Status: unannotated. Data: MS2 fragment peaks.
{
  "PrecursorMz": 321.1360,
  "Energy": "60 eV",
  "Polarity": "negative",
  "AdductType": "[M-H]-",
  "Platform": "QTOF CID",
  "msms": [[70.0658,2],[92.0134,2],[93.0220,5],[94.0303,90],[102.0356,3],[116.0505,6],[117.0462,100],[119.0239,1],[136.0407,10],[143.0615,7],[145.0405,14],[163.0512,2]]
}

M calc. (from [M-H]-): 321.1360 + 1.0073 = 322.1433 Da
Even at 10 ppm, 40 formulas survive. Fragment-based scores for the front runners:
C18H18N4O2 +0.9 ppm, 99%
C15H19FN4O3 -2.6 ppm, 99%
C16H23N2O3P -4.2 ppm, 99%
Fragment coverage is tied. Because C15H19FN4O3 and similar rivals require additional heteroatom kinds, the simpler C18H18N4O2 is chosen (+0.9 ppm; RDBE 12).
Peak-by-peak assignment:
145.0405 C8H5N2O-, loss of C10H12N2O
143.0615 C9H7N2-, loss of C9H10N2O2
136.0407 C7H6NO2-, loss of C11H11N3
117.0462 C7H5N2-, loss of C11H12N2O2
116.0505 C8H6N-, loss of C10H11N3O2
94.0303 C5H4NO-, loss of C13H13N3O
Cleaved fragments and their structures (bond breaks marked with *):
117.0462 *N(*)c1ccccc1C#N
94.0303 *c1cccnc1O
Taken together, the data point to 2-[4-(2-hydroxypyridine-3-carbonyl)-1,4-diazepan-1-yl]benzonitrile (C18H18N4O2; N#Cc1ccccc1N1CCCN(C(=O)c2cccnc2O)CC1).
